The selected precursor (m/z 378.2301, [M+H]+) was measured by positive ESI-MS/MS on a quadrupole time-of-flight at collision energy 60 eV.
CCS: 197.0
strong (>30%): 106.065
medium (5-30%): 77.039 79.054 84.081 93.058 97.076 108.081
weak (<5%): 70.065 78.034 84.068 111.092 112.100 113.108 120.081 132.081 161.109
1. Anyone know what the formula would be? C22H27N5O
2. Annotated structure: Cc1ccc(-c2noc(C(C)N3CCN(Cc4cccnc4C)CC3)n2)cc1
